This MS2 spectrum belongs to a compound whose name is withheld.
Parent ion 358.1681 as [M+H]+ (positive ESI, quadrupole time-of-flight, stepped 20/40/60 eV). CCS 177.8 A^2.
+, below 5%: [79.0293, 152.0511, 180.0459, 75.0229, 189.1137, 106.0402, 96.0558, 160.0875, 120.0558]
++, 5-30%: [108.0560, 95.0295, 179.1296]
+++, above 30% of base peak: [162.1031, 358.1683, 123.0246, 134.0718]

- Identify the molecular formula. C18H20FN5O2
- Moieties: amide, aniline nitrogen, benzene ring, piperidine, pyrimidine, aryl fluoride
- Predicted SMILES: O=C(CNC(=O)c1ccc(F)cc1)NC1CCCN(c2ncccn2)C1
